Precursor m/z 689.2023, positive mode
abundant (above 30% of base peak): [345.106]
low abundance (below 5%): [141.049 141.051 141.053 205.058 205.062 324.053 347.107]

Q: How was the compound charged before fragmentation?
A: [2M+H]+
Q: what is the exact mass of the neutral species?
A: 344.0972
Q: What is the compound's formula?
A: C18H14F2N2O3
Q: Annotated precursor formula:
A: C36H29F4N4O6+
Q: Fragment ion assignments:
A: 141.051 C8H7F2+
Q: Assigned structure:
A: CC(NC(=O)c1ccc2c(c1)C(=O)N(C)C2=O)c1ccc(F)cc1F
Q: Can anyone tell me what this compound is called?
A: N-[1-(2,4-difluorophenyl)ethyl]-2-methyl-1,3-dioxo-2,3-dihydro-1H-isoindole-5-carboxamide
Q: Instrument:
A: Bruker timsTOF Pro 2
Q: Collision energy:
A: 20 eV
Q: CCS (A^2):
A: 251.2
